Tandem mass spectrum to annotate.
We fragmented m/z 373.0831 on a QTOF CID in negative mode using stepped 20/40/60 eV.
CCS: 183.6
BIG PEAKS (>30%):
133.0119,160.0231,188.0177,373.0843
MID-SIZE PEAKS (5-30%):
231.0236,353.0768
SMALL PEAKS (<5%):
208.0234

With [M-H]- as the ion type, we get M = 373.0831 + 1.0073 = 374.0904.
Elemental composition C19H16F2N2O2S (+0.9 ppm, RDBE 12), picked from 153 formulas within 10 ppm.
Fragment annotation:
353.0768 C19H14FN2O2S-, loss of hydrogen fluoride (FH)
231.0236 C11H7N2O2S-, loss of C8H8F2
188.0177 C10H6NOS-, loss of C9H9F2NO
160.0231 C9H6NS-, loss of C10H9F2NO2
Product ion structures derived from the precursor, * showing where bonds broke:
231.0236 *NC(=O)Cn1c(-c2ccccc2*)csc1=O
188.0177 *Cn1c(-c2ccccc2*)csc1=O
The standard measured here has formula C19H16F2N2O2S and structure O=C(Cn1c(-c2ccccc2F)csc1=O)NCCc1ccc(F)cc1.
